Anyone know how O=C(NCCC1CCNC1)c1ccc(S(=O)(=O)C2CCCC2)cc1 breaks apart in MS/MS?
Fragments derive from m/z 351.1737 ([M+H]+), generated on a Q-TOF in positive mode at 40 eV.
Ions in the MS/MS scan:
m/z,Int.,Ion
237.0590,100,C12H13O3S+
168.9960,66,C7H5O3S+
121.0287,45,
98.0968,44,C6H12N+
283.1118,19,C13H19N2O3S+
351.1754,18,C18H27N2O3S+
96.0811,7,C6H10N+
153.0010,7,C7H5O2S+
CCS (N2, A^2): 196.7
